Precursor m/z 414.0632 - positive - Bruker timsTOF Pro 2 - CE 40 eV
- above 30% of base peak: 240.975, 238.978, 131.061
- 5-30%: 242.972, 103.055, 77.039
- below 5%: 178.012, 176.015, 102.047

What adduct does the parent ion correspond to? [M+H]+. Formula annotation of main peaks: 238.978 C10H5Cl2N2O+; 77.039 C6H5+. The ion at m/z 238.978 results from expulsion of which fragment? C8H9N5. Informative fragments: 77.039 = phenyl. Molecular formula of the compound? C18H13Cl2N7O. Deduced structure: O=C(NC(c1ccccc1)c1nn[nH]n1)c1ccn(-c2ccc(Cl)cc2Cl)n1.
